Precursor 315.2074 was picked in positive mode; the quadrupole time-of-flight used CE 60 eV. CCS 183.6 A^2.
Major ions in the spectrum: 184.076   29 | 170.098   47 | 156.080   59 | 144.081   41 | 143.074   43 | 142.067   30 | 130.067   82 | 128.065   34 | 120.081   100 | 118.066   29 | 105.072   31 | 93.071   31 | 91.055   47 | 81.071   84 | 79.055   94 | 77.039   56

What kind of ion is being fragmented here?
[M+H]+
Uncharged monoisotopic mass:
314.1994
What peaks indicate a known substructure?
91.055 = benzyl/tropylium, 77.039 = phenyl
Formula:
C19H26N2O2
Proposed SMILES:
Cc1ccc(CN2CCOCC2)cc1NC(=O)C1CC2(CC2)C1
